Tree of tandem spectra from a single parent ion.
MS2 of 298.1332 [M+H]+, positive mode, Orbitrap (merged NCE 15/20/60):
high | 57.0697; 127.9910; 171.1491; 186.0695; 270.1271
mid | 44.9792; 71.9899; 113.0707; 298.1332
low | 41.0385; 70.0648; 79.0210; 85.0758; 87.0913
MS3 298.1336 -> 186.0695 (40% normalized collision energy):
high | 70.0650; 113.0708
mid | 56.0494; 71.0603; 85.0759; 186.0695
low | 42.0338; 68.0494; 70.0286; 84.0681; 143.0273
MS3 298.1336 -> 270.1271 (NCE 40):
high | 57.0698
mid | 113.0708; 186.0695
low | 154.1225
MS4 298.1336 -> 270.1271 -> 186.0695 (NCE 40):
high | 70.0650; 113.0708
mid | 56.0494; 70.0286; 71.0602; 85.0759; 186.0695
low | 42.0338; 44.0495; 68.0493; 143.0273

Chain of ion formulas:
C12H20N5O2S+ -(N2)-> C12H20N3O2S+
1. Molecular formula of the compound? C12H19N5O2S
2. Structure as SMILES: CC(C)(C)C(=O)N1CCN(C(=O)Nc2cnns2)CC1
